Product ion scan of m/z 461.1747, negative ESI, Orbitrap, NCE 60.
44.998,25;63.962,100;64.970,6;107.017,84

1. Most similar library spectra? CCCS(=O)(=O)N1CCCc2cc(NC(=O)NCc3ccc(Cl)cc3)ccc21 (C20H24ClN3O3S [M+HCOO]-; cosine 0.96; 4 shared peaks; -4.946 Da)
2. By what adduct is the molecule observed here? [M+HCOO]-
3. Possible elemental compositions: C22H28N2O4S (-1.2 ppm), C16H27F3N2O7 (-1.3 ppm), C13H30FN6O4PS (-1.4 ppm), C22H26ClFN4O (-3.4 ppm), C19H30Cl2N4O2 (+4.6 ppm); 69 CHNOPSFCl formulas within 5 ppm
4. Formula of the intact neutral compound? C22H28N2O4S
5. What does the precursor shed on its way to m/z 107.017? C20H22N2O4
6. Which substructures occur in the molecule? amide; aniline nitrogen; sulfonamide; benzene ring
7. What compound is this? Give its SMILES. c1c(NC(=O)Cc2ccc(OCC)cc2)ccc2c1CCCN2S(=O)(=O)CCC
8. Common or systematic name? 2-(4-ethoxyphenyl)-N-[1-(propane-1-sulfonyl)-1,2,3,4-tetrahydroquinolin-6-yl]acetamide
